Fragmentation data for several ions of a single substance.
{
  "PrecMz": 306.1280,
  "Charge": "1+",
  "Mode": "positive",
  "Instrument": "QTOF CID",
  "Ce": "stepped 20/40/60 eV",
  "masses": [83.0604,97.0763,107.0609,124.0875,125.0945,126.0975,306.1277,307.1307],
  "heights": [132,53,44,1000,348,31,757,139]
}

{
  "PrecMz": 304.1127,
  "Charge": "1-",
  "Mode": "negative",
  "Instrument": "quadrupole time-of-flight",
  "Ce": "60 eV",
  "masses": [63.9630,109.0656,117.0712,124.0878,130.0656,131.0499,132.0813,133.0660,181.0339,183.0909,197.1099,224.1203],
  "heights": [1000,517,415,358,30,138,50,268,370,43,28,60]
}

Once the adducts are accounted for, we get 305.1207 from 306.1280 as [M+H]+, 305.1200 from 304.1127 as [M-H]-.
- What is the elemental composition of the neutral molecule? C15H19N3O2S
- Interpreted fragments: from the [M+H]+ precursor, 124.0875 C6H10N3+, 107.0609 C6H7N2+, 97.0763 C5H9N2+
- What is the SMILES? Cc1nn(C)c(NS(=O)(=O)c2ccc3c(c2)CCC3)c1C
